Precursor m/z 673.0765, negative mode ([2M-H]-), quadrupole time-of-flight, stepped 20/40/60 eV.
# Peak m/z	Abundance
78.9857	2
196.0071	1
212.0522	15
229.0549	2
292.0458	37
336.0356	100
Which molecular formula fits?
C15H12FNO5S
Please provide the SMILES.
c1(F)cccc(C(=O)Nc2cc(C(=O)O)cc(S(C)(=O)=O)c2)c1
